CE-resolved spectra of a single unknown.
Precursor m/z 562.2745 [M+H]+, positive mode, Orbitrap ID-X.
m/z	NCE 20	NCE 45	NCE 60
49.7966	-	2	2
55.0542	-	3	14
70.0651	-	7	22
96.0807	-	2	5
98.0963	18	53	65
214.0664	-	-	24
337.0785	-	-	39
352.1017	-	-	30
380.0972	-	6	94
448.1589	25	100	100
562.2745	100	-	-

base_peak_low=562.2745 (C27H35F3N7O3+); base_peak_high=448.1589 (C21H21F3N5O3+)
Question: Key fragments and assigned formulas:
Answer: 448.1589 C21H21F3N5O3+; 380.0972 C16H13F3N5O3+; 352.1017 C15H13F3N5O2+; 214.0664 C13H9FNO+; 98.0963 C6H12N+; 70.0651 C4H8N+; 55.0542 C4H7+
Question: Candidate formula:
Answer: C27H34F3N7O3
Question: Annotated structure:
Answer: COc1cc(C(=O)NC2CCN(C)CC2)c(F)cc1Nc1ncc2c(n1)N(C1CCCC1)CC(F)(F)C(=O)N2C
